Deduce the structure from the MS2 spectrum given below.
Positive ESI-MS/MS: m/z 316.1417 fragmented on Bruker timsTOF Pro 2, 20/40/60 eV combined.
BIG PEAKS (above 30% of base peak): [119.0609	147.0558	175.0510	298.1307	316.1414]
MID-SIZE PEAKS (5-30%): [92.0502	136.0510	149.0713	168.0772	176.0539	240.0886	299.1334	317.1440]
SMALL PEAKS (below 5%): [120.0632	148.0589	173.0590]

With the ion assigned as [M+H]+, the free molecule has mass 316.1417 - 1.0073 = 315.1344.
There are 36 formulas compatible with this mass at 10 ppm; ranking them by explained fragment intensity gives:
C15H17N5O3 +4.1 ppm, 88%
C10H18ClN9O +6.8 ppm, 83%
C9H18N9O2P +7.3 ppm, 72%
C10H15F2N9O -7.4 ppm, 44%
C12H18FN5O4 +0.4 ppm, 43%
The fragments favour C15H17N5O3 (+4.1 ppm; RDBE 10).
Fragment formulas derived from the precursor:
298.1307 C15H16N5O2+, loss of water (H2O)
240.0886 C12H10N5O+, loss of C3H8O2
175.0510 C9H7N2O2+, loss of C6H11N3O
168.0772 C7H10N3O2+, loss of C8H8N2O
149.0713 C8H9N2O+, loss of C7H9N3O2
147.0558 C8H7N2O+, loss of C7H11N3O2
136.0510 C6H6N3O+, loss of C9H12N2O2
119.0609 C7H7N2+, loss of C8H11N3O3
Fragments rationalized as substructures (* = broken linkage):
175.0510 *C(=O)c1ccc2c(c1)[nH]c(=O)n2C
168.0772 *C(=O)Nc1ccn(CCOC)n1
149.0713 *c1ccc2c(c1)[nH]c(=O)n2C
147.0558 *c1ccc2c(c1)[nH]c(=O)n2C
The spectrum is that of N-[1-(2-methoxyethyl)-1H-pyrazol-3-yl]-1-methyl-2-oxo-2,3-dihydro-1H-1,3-benzodiazole-5-carboxamide, C15H17N5O3, SMILES COCCn1ccc(NC(=O)c2ccc3c(c2)[nH]c(=O)n3C)n1.
